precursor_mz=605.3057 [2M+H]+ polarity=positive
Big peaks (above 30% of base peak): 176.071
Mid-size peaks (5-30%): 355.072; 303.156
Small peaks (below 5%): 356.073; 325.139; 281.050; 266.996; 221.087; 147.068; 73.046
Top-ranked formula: C14H18N6O2. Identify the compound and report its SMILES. c1c(C(=O)NC(C)c2nnnn2C)ccc(C)c1NC(C)=O. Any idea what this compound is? 3-acetamido-4-methyl-N-[1-(1-methyl-1H-1,2,3,4-tetrazol-5-yl)ethyl]benzamide. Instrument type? Bruker timsTOF Pro 2. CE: 40 eV. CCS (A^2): 229.9.
